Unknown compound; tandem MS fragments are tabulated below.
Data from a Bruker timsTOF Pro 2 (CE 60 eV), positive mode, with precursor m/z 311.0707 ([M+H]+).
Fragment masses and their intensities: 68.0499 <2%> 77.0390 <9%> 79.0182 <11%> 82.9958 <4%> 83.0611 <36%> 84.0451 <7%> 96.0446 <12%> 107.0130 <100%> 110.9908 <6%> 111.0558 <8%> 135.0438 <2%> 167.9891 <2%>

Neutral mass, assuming [M+H]+: 311.0707 - 1.0073 = 310.0634 Da.
78 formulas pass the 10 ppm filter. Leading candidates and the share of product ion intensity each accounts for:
C14H10N6OS -0.8 ppm, 100%
C8H9F3N6O4 -1.0 ppm, 100%
C13H14N2O5S +3.5 ppm, 99%
Same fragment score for C13H14N2O5S and C14H10N6OS; reported formula C13H14N2O5S (error +3.5 ppm, RDBE 8).
Explaining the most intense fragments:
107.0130 C6H3O2+, loss of C7H12N2O3S
96.0446 C5H6NO+, loss of C8H9NO4S
83.0611 C4H7N2+, loss of C9H8O5S
79.0182 C5H3O+, loss of C8H12N2O4S
77.0390 C6H5+, loss of C7H10N2O5S; phenyl
Identified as Cc1ncoc1CNS(=O)(=O)c1cccc2c1OCCO2 (molecular formula C13H14N2O5S).
